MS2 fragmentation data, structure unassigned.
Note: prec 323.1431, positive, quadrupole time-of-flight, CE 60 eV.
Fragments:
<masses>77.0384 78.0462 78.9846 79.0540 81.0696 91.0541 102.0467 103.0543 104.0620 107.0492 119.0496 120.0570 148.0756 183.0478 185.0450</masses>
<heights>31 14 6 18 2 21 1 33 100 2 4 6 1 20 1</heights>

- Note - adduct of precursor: [M+H]+
- Neutral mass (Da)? 322.1351
- Which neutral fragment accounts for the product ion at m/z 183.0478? C7H12N2O
- Signature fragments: 91.0541 = benzyl/tropylium, 77.0384 = phenyl
- What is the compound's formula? C16H22N2O3S
- Structure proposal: CS(=O)(=O)c1ccccc1CCNC(=O)C1CC(N)C2CC12
